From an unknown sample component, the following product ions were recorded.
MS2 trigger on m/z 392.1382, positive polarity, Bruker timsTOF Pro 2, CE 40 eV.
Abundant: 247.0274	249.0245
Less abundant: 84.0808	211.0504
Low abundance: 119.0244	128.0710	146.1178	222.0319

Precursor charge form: [M+H]+
Best-fit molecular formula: C19H22ClN3O4
Inferred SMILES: O=C(Nc1ccnc(Oc2ccccc2Cl)c1)N1CCCC(OCCO)C1
